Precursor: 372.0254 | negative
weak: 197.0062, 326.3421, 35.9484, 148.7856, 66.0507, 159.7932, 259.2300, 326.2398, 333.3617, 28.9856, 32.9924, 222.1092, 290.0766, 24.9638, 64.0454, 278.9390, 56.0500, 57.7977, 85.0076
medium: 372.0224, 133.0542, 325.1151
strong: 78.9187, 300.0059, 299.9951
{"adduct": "[M-H]-", "formula": "C15H17BrFNO4", "fragments": "300.0059 C12H12BrFNO2-; 78.9187 Br-", "groups": "carboxylic acid; amide; benzene ring; aryl fluoride; aryl bromide", "smiles": "O=C(O)CCN(CC1CCCO1)C(=O)c1cc(F)cc(Br)c1", "name": "3-[1-(3-bromo-5-fluorophenyl)-N-[(oxolan-2-yl)methyl]formamido]propanoic acid", "instrument": "Bruker timsTOF Pro 2", "collision_energy": "20/40/60 eV combined", "ccs": "187.5"}
